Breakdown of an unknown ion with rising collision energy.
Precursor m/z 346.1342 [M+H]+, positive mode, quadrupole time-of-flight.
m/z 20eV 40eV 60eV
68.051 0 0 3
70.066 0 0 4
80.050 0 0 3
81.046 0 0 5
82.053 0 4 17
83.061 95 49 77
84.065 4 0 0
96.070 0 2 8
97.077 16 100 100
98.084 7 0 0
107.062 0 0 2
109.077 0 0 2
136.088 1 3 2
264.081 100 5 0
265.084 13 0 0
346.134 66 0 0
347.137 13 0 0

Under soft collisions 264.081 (C12H14N3O2S+) leads; under hard collisions 97.077 (C5H9N2+) leads.
Q: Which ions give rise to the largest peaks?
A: 264.081 C12H14N3O2S+, 97.077 C5H9N2+, 83.061 C4H7N2+, 82.053 C4H6N2+
Q: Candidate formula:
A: C16H19N5O2S
Q: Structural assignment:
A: CN1CCN(S(=O)(=O)c2cccc(C#N)c2)CC1c1nccn1C
